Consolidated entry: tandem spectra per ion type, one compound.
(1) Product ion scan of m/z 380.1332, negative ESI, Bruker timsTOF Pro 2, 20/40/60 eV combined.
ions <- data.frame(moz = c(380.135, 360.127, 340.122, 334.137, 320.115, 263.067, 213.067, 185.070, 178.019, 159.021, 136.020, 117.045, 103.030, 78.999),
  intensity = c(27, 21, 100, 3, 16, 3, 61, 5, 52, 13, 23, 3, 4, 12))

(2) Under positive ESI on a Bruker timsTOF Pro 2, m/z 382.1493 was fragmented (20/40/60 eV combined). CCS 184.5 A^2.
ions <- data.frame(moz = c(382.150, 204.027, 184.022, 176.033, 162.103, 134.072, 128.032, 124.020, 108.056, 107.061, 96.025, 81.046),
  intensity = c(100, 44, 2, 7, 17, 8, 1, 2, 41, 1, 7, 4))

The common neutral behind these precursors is 381.1405 from 380.1332 as [M-H]-; 381.1420 from 382.1493 as [M+H]+.
formula	C17H18F3N5O2
fragments	from the [M-H]- precursor, 360.127 C17H16F2N5O2-, 340.122 C17H15FN5O2-, 320.115 C17H14N5O2-, 213.067 C12H9N2O2-, 136.020 C7H3FNO-
smiles	O=C(NC1CCN(c2cccnn2)CC1)c1cccnc1OCC(F)(F)F
